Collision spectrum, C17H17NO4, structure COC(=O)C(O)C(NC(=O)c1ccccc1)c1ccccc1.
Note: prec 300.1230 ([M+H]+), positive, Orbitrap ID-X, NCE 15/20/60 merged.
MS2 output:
ABUNDANT, >30%: m/z 122.060 [C7H8NO+] / 105.033 [C7H5O+] / 91.054 [C7H7+] / 95.049
LESS ABUNDANT, 5-30%: m/z 79.054 [C6H7+] / 240.102 [C15H14NO2+] / 119.049 [C8H7O+] / 77.038 [C6H5+] / 44.013 [CH2NO+]
LOW ABUNDANCE, <5%: m/z 118.065 [C8H8N+] / 300.124 / 53.038
